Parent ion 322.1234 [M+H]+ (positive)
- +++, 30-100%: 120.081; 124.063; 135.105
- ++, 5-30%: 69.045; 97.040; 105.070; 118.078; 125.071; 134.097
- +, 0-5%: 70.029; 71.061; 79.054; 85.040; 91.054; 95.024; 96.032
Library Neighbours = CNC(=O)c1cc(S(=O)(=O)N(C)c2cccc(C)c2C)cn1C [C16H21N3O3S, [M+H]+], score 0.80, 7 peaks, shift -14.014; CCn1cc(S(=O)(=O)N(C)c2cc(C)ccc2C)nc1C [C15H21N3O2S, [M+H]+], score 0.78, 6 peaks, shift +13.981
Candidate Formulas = C12H18ClF2N5O (-2.1 ppm), C10H22F2NO6P (+2.6 ppm), C7H15F4N7O3 (-3.5 ppm), C9H18F3N3O6 (+4.2 ppm), C15H19N3O3S (+4.4 ppm); 25 CHNOPSFCl formulas within 5 ppm
Formula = C15H19N3O3S
Fragments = 135.105 C9H13N+; 134.097 C9H12N+; 124.063 C6H8N2O+; 120.081 C8H10N+; 97.040 C4H5N2O+
Smiles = Cc1cccc(N(C)S(=O)(=O)c2cnn3c2OCCC3)c1C
Name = N-(2,3-dimethylphenyl)-N-methyl-5H,6H,7H-pyrazolo[3,2-b][1,3]oxazine-3-sulfonamide
Instrument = Orbitrap ID-X
Collision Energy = 60% (normalized)
